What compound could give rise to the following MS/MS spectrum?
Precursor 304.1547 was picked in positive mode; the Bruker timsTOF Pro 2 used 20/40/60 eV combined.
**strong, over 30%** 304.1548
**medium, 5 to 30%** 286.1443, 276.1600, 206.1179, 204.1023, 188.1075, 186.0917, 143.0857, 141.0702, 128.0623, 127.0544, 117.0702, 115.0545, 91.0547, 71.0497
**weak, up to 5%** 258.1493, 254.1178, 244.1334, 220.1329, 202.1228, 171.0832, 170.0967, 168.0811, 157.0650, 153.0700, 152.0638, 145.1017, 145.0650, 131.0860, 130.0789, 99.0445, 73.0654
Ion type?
[M+H]+
Give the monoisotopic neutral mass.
303.1471
Any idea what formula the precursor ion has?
C17H22NO4+
What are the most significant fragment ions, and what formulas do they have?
276.1600 C16H22NO3+; 204.1023 C12H14NO2+; 188.1075 C12H14NO+; 186.0917 C12H12NO+; 143.0857 C11H11+; 128.0623 C10H8+; 117.0702 C9H9+; 71.0497 C4H7O+
Fragment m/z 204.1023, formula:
C12H14NO2+
Neutral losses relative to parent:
CO (carbon monoxide) to 276.1600
Which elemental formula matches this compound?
C17H21NO4
Calc. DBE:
8
Structural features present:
carboxylic acid; amide; methoxy; benzene ring; piperidine
Annotation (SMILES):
O(C)C1(C(=O)N2CCC(c3ccccc3C(=O)O)CC2)CC1
